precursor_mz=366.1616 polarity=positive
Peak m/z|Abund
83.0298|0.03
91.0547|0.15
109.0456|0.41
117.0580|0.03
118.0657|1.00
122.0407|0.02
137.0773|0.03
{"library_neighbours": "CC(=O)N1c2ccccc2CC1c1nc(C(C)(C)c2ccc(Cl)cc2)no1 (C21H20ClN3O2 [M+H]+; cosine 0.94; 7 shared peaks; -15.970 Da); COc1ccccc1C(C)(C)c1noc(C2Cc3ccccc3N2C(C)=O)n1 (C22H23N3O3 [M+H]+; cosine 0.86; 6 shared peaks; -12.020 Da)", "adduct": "[M+H]+", "candidate_formulas": "C21H20FN3O2 (+1.0 ppm), C17H16FN9 (+8.4 ppm), C9H26F2N7O2PS (-8.5 ppm); 72 CHNOPSFCl formulas within 10 ppm", "formula": "C21H20FN3O2", "precursor_ion": "C21H21FN3O2+", "diagnostic_ions": "109.0456 = fluorobenzyl, 91.0547 = benzyl/tropylium", "groups": "amide; benzene ring; aryl fluoride", "smiles": "CC(=O)N1c2ccccc2CC1c1nc(C(C)(C)c2cccc(F)c2)no1", "name": "1-[(2S)-2-{3-[2-(3-fluorophenyl)propan-2-yl]-1,2,4-oxadiazol-5-yl}-2,3-dihydro-1H-indol-1-yl]ethan-1-one", "instrument": "Bruker timsTOF Pro 2", "collision_energy": "60 eV", "ccs": "182.9"}
